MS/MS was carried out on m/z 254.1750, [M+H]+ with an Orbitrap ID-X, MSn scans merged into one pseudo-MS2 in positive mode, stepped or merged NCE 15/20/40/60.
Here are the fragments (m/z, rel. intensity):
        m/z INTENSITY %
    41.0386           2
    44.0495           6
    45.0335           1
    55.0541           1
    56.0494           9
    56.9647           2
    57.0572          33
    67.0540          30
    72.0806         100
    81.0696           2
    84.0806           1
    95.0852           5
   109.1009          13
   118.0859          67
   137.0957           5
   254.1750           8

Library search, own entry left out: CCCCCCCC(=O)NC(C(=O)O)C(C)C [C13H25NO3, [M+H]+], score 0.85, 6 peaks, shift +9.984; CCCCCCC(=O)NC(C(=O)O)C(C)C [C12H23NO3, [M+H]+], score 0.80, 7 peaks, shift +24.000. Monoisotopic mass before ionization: 253.1678. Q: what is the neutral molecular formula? C14H23NO3. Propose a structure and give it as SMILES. CCC(C(=O)O)N(C)C(=O)CC1CC2CCC1C2.
